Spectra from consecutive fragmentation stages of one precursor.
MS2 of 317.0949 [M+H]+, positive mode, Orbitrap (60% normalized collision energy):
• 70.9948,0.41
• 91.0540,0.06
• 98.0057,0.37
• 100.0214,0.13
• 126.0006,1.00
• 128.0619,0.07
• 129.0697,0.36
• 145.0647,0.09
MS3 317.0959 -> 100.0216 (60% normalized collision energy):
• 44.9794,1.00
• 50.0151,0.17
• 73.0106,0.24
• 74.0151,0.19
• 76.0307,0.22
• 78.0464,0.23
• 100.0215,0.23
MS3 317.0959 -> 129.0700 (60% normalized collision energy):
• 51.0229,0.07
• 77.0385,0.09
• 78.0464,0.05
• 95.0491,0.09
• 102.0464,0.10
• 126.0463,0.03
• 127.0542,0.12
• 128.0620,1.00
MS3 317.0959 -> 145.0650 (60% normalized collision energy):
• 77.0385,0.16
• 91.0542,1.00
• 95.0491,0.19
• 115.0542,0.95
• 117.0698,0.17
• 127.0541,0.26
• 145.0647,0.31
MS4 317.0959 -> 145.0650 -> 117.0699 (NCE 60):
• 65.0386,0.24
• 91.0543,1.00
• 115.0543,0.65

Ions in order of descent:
C16H17N2O3S+ -(C12H11NO3)-> C4H6NS+
C16H17N2O3S+ -(C6H8N2O3S)-> C10H9+
C16H17N2O3S+ -(C6H8N2O2S)-> C10H9O+ -(CO)-> C9H9+
Formula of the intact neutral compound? C16H16N2O3S
Write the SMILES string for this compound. Cc1ncsc1C(=O)N1CC(C(=O)O)C(c2ccccc2)C1
